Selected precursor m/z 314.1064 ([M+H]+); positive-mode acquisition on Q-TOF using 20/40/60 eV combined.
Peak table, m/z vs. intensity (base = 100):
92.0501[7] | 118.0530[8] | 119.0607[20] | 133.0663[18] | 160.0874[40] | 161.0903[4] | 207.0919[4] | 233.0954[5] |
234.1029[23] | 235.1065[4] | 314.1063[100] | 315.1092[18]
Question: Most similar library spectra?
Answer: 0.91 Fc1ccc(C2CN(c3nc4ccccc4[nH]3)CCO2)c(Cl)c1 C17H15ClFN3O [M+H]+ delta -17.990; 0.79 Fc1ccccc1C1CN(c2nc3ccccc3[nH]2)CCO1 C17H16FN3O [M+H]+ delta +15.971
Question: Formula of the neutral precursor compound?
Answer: C17H16ClN3O
Question: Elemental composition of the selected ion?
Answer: C17H17ClN3O+
Question: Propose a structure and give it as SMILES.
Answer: Clc1ccccc1C1CN(c2nc3ccccc3[nH]2)CCO1
